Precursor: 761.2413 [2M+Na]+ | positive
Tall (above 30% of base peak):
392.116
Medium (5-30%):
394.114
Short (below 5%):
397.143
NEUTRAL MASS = 369.1255
FORMULA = C17H21ClFN3O3
INSTRUMENT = Bruker timsTOF Pro 2
COLLISION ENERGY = 40 eV
CCS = 250.1
